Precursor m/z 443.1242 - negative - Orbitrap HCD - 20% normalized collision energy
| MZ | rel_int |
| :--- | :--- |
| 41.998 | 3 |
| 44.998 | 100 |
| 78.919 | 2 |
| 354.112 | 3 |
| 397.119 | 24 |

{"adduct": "[M+HCOO]-", "neutral_mass": "398.1258", "candidate_formulas": "C12H24ClF4N4O2P (-0.4 ppm), C19H19ClN6O2 (+0.5 ppm), C17H29ClFO3PS (+3.1 ppm); 83 CHNOPSFCl formulas within 5 ppm", "formula": "C19H19ClN6O2", "fragments": "397.119 C19H18ClN6O2-, 354.112 C18H17ClN5O-, 41.998 CNO-", "neutral_losses": "CH2O2 (formic acid from the adduct) to 397.119", "diagnostic_ions": "41.998 = cyanate", "smiles": "Cn1ncc2c1CCN(C(=O)c1ccc(Cn3cc(Cl)cn3)cc1)C2C(N)=O"}
